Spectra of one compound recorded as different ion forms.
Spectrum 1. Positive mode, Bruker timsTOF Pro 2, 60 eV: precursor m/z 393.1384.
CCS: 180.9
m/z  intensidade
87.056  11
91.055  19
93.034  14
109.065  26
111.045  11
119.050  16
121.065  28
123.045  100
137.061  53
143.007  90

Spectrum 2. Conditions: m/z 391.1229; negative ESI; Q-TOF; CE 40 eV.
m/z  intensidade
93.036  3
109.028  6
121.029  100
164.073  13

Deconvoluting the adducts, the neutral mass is 392.1311 from 393.1384 as [M+H]+; 392.1302 from 391.1229 as [M-H]-.
{"formula": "C20H22ClFN2O3", "fragments": "from the [M+H]+ precursor, 121.065 C8H9O+; 93.034 C6H5O+; 87.056 C3H7N2O+", "smiles": "CC(C)(CNC(=O)N1CCOc2cc(O)ccc2C1)c1cccc(Cl)c1F"}
